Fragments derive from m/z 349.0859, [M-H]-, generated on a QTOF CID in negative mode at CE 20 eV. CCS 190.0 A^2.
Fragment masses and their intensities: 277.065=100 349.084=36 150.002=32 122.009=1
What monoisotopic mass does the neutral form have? 350.0936
Annotated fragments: 277.065 C13H13N2O3S-, 150.002 C7H4NOS-
Neutral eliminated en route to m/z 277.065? C3H4O2
Which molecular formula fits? C16H18N2O5S
Note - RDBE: 9
Structure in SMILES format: C1COC(CN(CCC(=O)O)C(=O)c2ncoc2-c2cccs2)C1
